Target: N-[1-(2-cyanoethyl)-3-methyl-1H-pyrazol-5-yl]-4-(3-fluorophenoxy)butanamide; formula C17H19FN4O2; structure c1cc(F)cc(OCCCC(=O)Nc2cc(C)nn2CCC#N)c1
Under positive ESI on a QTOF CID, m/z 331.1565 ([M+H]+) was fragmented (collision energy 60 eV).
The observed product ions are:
69.034 5 C4H5O+
81.045 21 C4H5N2+
95.030 10 C6H4F+
96.056 6 C4H6N3+
97.064 10
98.072 100 C4H8N3+
110.072 32
123.067 4
124.051 12 C5H6N3O+
125.040 10 C7H6FO+
134.072 7 C7H8N3+
151.099 5
